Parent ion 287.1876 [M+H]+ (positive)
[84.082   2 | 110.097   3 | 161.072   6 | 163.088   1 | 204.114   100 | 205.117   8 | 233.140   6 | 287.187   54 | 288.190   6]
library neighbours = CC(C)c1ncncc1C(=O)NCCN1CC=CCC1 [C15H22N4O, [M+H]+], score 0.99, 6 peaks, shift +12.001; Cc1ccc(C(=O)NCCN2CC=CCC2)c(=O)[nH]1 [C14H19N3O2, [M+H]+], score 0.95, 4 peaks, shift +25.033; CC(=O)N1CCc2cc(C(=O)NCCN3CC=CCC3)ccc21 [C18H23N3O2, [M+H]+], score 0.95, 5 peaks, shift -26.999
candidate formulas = C16H22N4O (+3.4 ppm), C16H30S2 (+5.0 ppm), C11H22F4N4 (+7.9 ppm); 11 CHNOPSFCl formulas within 10 ppm
formula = C16H22N4O
fragments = 233.140 C12H17N4O+, 204.114 C11H14N3O+, 161.072 C9H9N2O+, 110.097 C7H12N+
smiles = Cc1ncc(C(=O)NCCN2CC=CCC2)c(C2CC2)n1
instrument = Bruker timsTOF Pro 2
collision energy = 20 eV
ccs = 173.6
